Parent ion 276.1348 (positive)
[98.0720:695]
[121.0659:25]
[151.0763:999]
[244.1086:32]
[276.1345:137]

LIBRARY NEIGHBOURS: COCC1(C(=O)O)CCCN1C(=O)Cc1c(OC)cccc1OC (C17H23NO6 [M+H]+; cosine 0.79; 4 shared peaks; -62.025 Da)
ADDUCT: [M+H]+
FORMULA: C14H17N3O3
DIAGNOSTIC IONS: 121.0659 = methoxybenzyl
GROUPS: amide; methoxy; benzene ring; pyrazole
SMILES: COc1ccc(CC(=O)Nc2ccn(C)n2)c(OC)c1
INSTRUMENT: Bruker timsTOF Pro 2
COLLISION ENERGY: 20 eV
CCS: 164.3
